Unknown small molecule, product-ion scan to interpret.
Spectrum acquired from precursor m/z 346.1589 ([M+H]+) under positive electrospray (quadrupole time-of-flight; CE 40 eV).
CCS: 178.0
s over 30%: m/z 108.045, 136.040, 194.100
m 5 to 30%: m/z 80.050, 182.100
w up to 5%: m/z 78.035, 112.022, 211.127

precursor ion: C18H24N3O2S+
formula: C18H23N3O2S
smiles: O=C(Cn1ccccc1=O)NCCc1nc(C2CCCCC2)cs1
